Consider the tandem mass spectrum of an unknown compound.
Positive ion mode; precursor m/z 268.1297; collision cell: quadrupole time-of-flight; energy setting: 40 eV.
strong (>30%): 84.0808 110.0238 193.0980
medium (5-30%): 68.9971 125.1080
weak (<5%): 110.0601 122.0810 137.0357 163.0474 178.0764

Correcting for [M+H]+, the parent compound comes out at 268.1297 - 1.0073 = 267.1224 Da.
For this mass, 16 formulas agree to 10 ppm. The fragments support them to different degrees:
C12H17N3O4 +1.9 ppm, 99%
C7H18ClN7O2 +5.1 ppm, 77%
C10H14FN7O -7.3 ppm, 94%
Since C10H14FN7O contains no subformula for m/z 68.9971, and C12H17N3O4 yields C3HO2+, the latter is preferred.
Looks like C12H17N3O4 is the answer: fragments fit, +1.9 ppm, RDBE 6.
MS2 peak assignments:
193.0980 C10H13N2O2+, loss of glycine (C2H5NO2)
178.0764 C9H10N2O2+, loss of C3H8NO2
137.0357 C6H5N2O2+, loss of C6H13NO2
125.1080 C7H13N2+, loss of C5H5NO4
68.9971 C3HO2+, loss of C9H17N3O2
Proposed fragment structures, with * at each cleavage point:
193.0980 *C(=O)c1c(C)nc(C(C)(C)C)[nH]c1=O
137.0357 *C(=O)c1c(C)nc(*)[nH]c1=O
Match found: C12H17N3O4 / Cc1nc(C(C)(C)C)[nH]c(=O)c1C(=O)NCC(=O)O
